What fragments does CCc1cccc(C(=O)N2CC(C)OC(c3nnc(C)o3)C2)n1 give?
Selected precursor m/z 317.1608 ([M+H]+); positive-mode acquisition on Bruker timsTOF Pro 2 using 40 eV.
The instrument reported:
MZ: 77.0396, 79.0556, 106.0659, 124.0765, 134.0611, 173.1082, 233.1290
RA: 89, 251, 1000, 44, 81, 48, 38
CCS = 169.9
